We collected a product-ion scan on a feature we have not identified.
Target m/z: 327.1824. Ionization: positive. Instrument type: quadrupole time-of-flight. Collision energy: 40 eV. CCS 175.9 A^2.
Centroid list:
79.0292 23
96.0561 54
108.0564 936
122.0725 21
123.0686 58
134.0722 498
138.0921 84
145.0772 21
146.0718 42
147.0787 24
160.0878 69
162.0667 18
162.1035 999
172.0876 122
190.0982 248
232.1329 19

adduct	[M+H]+
neutral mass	326.1743
precursor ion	C18H23N4O2+
fragments	162.1035 C9H12N3+; 134.0722 C7H8N3+; 108.0564 C5H6N3+
formula	C18H22N4O2
rdbe	10
groups	amide; methoxy; aniline nitrogen; benzene ring; piperidine; pyrimidine
smiles	COc1ccccc1N(C)C(=O)C1CCN(c2ncccn2)CC1
